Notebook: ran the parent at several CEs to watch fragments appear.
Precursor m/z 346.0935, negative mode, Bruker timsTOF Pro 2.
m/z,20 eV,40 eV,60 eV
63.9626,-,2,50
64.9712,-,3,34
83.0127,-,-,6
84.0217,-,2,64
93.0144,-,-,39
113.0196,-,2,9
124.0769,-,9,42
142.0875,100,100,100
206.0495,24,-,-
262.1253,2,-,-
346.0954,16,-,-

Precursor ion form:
[M-H]-
For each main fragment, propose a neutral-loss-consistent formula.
206.0495 C7H12NO4S-; 142.0875 C7H12NO2-; 124.0769 C7H10NO-; 93.0144 C6H2F-; 84.0217 C4H4O2-; 64.9712 HO2S-; 63.9626 O2S-
Which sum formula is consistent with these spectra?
C15H19F2NO4S
Tentative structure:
O=C(O)CC1CCCN(S(=O)(=O)CCc2c(F)cccc2F)C1
Proper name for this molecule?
2-{1-[2-(2,6-difluorophenyl)ethanesulfonyl]piperidin-3-yl}acetic acid
